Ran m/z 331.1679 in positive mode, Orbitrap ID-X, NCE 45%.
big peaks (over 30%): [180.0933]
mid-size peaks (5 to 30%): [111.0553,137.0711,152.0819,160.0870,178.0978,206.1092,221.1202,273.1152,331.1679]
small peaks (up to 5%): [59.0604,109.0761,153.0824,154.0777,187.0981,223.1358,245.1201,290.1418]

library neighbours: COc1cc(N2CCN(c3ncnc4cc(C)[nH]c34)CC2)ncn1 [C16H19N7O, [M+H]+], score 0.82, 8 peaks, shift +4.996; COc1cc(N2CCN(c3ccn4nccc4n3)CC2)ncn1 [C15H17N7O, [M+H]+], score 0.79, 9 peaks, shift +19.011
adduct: [M+H]+
formula: C16H19FN6O
fragments: 221.1202 C11H14FN4+; 206.1092 C11H13FN3+; 180.0933 C9H11FN3+; 178.0978 C9H12N3O+; 160.0870 C9H10N3+; 152.0819 C7H10N3O+; 137.0711 C7H9N2O+; 111.0553 C5H7N2O+
smiles: Cn1cnc(N2CCN(c3ncnc(C4CC4)c3F)CC2)cc1=O
